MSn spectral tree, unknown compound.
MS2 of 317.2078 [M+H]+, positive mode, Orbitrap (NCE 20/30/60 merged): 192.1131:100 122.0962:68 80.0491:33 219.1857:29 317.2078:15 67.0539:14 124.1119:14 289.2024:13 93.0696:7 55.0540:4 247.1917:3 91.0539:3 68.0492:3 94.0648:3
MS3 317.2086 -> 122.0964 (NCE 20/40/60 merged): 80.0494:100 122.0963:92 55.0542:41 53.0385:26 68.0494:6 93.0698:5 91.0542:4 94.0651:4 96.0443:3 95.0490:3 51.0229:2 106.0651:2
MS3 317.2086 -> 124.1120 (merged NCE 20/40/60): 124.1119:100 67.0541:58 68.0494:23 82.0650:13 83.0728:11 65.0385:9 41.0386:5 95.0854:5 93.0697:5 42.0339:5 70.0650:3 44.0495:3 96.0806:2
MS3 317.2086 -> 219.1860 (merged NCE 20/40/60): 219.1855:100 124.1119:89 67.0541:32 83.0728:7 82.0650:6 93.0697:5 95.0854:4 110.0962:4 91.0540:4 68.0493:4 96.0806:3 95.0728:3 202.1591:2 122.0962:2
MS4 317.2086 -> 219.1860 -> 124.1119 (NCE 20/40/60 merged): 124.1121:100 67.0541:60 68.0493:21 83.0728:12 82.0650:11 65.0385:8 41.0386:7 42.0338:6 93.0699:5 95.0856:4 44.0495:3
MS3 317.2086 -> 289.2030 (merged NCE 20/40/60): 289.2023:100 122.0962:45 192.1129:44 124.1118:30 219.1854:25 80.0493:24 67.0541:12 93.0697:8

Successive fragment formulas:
C16H25N6O+ -(C8H13N5O)-> C8H12N+
C16H25N6O+ -(C8H11N5O)-> C8H14N+
C16H25N6O+ -(N2)-> C16H25N4O+
{"formula": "C16H24N6O", "smiles": "n1(C2CC3CCC(C2)N3Cc2nnco2)cc(C(C)(C)C)nn1"}
